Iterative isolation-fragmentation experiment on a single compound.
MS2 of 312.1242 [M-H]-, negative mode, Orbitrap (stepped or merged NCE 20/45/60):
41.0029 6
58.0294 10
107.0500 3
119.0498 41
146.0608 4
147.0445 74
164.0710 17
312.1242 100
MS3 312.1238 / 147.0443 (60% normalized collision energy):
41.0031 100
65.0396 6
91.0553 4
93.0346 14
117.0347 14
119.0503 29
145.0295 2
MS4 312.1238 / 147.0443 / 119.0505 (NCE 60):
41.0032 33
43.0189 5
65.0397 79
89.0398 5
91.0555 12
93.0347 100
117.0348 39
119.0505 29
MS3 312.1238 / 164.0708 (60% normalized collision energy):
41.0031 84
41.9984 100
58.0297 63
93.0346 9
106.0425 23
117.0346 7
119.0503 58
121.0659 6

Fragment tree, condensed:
C18H18NO4-, minus C9H11NO2 gives C9H7O2-, minus CO gives C8H7O-
C18H18NO4-, minus C9H8O2 gives C9H10NO2-
Give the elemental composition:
C18H19NO4
SMILES:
O=C(NCCc1ccc2c(c1)OCO2)c1ccccc1CCO
